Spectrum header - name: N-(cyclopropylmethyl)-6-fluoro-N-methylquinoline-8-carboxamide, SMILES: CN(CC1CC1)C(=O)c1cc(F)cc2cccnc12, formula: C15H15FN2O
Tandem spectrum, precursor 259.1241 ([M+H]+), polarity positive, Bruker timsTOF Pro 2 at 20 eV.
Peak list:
30-100%: 174.0358 [C10H5FNO+], 187.0673 [C11H8FN2+], 205.0779 [C11H10FN2O+], 259.1246 [C15H16FN2O+]
0-5%: 160.0563
